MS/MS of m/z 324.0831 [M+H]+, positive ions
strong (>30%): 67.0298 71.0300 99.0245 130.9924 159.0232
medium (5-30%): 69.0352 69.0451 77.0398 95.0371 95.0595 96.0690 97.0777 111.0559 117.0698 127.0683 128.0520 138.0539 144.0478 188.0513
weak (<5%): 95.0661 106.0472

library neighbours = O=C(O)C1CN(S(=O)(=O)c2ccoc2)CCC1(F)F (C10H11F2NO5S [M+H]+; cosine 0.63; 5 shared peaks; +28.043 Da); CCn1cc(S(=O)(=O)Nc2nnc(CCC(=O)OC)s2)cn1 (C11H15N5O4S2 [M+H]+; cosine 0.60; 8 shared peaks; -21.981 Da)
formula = C11H15F2N3O4S
fragments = 99.0245 C5H4FO+, 97.0777 C5H9N2+, 96.0690 C5H8N2+, 95.0595 C5H7N2+, 95.0371 C5H5NO+, 77.0398 C3H6FO+, 71.0300 C4H4F+, 69.0451 C3H5N2+
smiles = CCn1cc(S(=O)(=O)N2CCC(F)(F)C(C(=O)O)C2)cn1
instrument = Bruker timsTOF Pro 2
collision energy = 60 eV
ccs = 164.1
